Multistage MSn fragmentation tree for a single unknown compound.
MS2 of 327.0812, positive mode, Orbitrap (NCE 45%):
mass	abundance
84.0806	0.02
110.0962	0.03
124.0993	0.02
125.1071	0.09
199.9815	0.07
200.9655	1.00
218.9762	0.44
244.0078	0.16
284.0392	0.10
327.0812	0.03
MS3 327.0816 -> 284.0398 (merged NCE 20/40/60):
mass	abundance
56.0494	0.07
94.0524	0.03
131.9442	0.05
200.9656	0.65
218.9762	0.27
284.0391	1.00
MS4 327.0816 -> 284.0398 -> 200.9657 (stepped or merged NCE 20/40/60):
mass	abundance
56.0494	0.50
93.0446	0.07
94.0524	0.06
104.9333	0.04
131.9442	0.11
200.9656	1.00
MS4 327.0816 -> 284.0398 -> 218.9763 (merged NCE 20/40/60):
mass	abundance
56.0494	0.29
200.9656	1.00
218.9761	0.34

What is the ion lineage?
C13H20BrN4O+ -(C2H5N)-> C11H15BrN3O+ -(C5H9N)-> C6H6BrN2O+
{"adduct": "[M+H]+", "formula": "C13H19BrN4O", "smiles": "Cc1c(Br)c(C(=O)N2CCN3CCCC3C2)nn1C"}
